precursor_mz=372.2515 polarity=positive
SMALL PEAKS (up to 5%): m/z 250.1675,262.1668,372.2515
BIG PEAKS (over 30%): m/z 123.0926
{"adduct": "[M+H]+", "candidate_formulas": "C19H29N7O (+2.3 ppm), C21H35F2NS (-4.3 ppm), C23H33NO3 (-4.9 ppm); 26 CHNOPSFCl formulas within 10 ppm", "formula": "C19H29N7O", "fragments": "123.0926 C7H11N2+", "smiles": "CNC(=O)c1nc(C)c(C)c(N2CCC(NCc3c(C)nn(C)c3C)C2)n1", "instrument": "Bruker timsTOF Pro 2", "collision_energy": "stepped 20/40/60 eV", "ccs": "192.9"}
